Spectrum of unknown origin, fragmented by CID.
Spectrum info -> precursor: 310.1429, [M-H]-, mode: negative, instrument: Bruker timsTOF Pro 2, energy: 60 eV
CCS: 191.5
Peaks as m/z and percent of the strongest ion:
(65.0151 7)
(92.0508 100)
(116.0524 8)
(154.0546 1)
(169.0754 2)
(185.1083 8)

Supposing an [M-H]- ion, M works out to 310.1429 + 1.0073 = 311.1502 Da.
Mass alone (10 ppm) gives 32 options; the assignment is C15H17N7O, error +2.3 ppm, RDBE 11.
The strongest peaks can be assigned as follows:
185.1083 C12H13N2-, loss of C3H3N5O
92.0508 C6H6N-, loss of C9H10N6O
Confirmed: CC(C)c1cc(C(=O)NCc2nnn[nH]2)nn1-c1ccccc1 (C15H17N7O).
